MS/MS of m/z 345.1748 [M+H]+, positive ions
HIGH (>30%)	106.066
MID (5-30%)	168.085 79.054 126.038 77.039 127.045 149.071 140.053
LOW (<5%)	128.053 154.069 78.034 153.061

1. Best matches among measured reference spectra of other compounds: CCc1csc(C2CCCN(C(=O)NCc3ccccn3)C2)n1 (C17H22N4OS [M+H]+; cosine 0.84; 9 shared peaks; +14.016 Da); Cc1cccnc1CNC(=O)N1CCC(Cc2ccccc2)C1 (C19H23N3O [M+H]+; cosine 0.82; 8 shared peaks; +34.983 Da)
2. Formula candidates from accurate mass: C18H24N4OS (+1.3 ppm), C13H24F4N4S (+5.1 ppm), C10H23ClF2N8O (+6.9 ppm); 50 CHNOPSFCl formulas within 10 ppm
3. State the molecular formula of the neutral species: C18H24N4OS
4. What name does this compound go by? 3-(4-ethyl-1,3-thiazol-2-yl)-N-[(3-methylpyridin-2-yl)methyl]piperidine-1-carboxamide
5. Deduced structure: CCc1csc(C2CCCN(C(=O)NCc3ncccc3C)C2)n1
6. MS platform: Bruker timsTOF Pro 2
7. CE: 60 eV
8. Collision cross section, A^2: 177.4
